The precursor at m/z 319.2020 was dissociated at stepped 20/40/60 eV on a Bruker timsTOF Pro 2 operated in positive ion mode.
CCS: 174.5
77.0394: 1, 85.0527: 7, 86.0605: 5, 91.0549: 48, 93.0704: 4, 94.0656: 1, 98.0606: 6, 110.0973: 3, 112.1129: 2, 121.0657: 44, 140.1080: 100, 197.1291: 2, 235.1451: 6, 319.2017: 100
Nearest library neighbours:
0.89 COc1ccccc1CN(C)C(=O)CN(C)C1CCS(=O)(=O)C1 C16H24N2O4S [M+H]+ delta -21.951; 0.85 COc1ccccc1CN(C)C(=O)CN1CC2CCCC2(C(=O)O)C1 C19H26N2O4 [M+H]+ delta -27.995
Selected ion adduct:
[M+H]+
Neutral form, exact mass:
318.1943
Which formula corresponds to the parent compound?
C18H26N2O3
Any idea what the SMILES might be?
COc1ccccc1CN(C)C(=O)CN1CCOCC1C1CC1
